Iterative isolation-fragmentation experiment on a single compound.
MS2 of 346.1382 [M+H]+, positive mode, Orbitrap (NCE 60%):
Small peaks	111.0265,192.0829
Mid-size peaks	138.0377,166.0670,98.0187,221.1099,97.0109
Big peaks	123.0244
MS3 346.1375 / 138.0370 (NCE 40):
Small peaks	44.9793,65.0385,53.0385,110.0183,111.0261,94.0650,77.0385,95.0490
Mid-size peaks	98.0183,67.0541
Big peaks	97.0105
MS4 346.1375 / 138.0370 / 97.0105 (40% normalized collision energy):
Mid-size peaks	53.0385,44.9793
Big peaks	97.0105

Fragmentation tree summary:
C18H21FN3OS+, minus C11H13FN2O gives C7H8NS+, minus C2H3N gives C5H5S+
{"formula": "C18H20FN3OS", "smiles": "O=C(c1ccc(F)cc1)N1CCN(Cc2nc(C3CC3)cs2)CC1"}
